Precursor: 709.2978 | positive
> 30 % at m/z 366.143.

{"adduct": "[2M+Na]+", "formula": "C18H21N3O4", "fragments": "366.143 C18H21N3NaO4+", "instrument": "Bruker timsTOF Pro 2", "collision_energy": "40 eV", "ccs": "256.1"}
